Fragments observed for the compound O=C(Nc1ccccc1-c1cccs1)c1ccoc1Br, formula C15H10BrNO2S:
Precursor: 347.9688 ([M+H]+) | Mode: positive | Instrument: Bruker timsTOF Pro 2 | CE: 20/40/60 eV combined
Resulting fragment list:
106.914 4; 116.935 9 "C3H2Br+"; 130.914 12; 172.924 100 "C5H2BrO2+"; 347.970 4 "C15H11BrNO2S+".
